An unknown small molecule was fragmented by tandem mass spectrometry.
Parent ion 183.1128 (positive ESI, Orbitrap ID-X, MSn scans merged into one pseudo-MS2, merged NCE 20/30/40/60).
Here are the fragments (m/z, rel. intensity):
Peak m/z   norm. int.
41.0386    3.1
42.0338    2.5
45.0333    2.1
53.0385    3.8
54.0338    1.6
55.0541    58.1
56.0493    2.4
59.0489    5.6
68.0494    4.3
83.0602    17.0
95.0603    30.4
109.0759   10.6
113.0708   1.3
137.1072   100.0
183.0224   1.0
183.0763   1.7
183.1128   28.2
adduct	[M+H]+
neutral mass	182.1055
formula	C9H14N2O2
smiles	Cc1cnn(C(C(=O)O)C(C)C)c1
